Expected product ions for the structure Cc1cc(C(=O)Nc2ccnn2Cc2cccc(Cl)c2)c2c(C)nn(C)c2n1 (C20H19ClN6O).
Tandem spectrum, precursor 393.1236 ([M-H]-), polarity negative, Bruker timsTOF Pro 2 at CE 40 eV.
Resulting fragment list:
393.1262[67%](C20H18ClN6O-) 232.0293[34%](C11H7ClN3O-) 228.0897[13%] 224.0952[14%]
160.0883[100%](C9H10N3-) 145.0647[27%] 108.0212[3%](C4H2N3O-) 107.0138[6%]
Collision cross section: 197.9
